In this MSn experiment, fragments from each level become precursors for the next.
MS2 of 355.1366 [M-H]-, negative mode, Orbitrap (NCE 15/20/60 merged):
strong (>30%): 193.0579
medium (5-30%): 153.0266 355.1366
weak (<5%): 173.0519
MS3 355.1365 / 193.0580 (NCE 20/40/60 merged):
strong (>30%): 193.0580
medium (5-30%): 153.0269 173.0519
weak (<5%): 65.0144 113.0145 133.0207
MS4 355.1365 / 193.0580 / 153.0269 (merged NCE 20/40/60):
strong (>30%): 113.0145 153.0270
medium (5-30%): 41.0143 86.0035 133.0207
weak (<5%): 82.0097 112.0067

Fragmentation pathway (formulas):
C19H17F2N4O-, minus C9H10N2O gives C10H7F2N2-, minus C3H4 gives C7H3F2N2-
FORMULA	C19H18F2N4O
SMILES	Cc1cc(NC(=O)Nc2ccc(N(C)C)cc2)c2cc(F)cc(F)c2n1
